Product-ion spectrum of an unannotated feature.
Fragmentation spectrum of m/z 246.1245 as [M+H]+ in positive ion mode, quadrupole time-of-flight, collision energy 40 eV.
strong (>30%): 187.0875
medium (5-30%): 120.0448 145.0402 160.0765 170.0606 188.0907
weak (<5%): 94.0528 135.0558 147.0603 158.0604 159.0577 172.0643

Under [M+H]+, neutral M equals 246.1245 - 1.0073 = 245.1172 Da.
10 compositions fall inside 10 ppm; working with C13H15N3O2 (+3.3 ppm; RDBE 8).
Main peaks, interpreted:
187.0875 C11H11N2O+, loss of C2H5NO
170.0606 C11H8NO+, loss of C2H8N2O
160.0765 C10H10NO+, loss of C3H6N2O
145.0402 C8H5N2O+, loss of C5H11NO
120.0448 C7H6NO+, loss of C6H10N2O
Confirmed: CNC(=O)C1CCCN1c1nc2ccccc2o1 (C13H15N3O2).
